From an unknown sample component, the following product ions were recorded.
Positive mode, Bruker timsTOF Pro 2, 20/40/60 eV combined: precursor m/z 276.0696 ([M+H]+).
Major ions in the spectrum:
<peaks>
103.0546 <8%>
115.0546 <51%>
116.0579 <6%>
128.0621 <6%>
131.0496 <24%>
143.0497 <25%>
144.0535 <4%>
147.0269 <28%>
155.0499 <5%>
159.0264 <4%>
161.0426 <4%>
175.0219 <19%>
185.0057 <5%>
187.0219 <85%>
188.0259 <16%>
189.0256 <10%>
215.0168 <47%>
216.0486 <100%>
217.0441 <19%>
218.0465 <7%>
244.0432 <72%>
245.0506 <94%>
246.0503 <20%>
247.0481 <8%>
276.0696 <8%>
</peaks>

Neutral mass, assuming [M+H]+: 276.0696 - 1.0073 = 275.0623 Da.
10 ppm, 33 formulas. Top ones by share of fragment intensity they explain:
C6H15ClFN5O2S +1.5 ppm, 90%
C14H13NO3S +2.6 ppm, 88%
C8H14N5O2PS +6.3 ppm, 91%
Coverage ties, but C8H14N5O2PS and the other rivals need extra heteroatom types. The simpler C14H13NO3S is right (+2.6 ppm; RDBE 9).
Consistent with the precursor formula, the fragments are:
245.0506 C13H11NO2S+, loss of CH3O
244.0432 C13H10NO2S+, loss of methanol (CH4O)
216.0486 C12H10NOS+, loss of C2H4O2
215.0168 C12H7O2S+, loss of C2H7NO
187.0219 C11H7OS+, loss of C3H7NO2
Interpreted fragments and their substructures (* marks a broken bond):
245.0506 *N(C)C(=O)c1cc2c(s1)-c1ccccc1OC2
244.0432 *N(C)C(=O)c1cc2c(s1)-c1ccccc1OC2
215.0168 *C(=O)c1cc2c(s1)-c1ccccc1OC2
187.0219 *c1cc2c(s1)-c1ccccc1OC2
Answer: C14H13NO3S, CON(C)C(=O)c1cc2c(s1)-c1ccccc1OC2
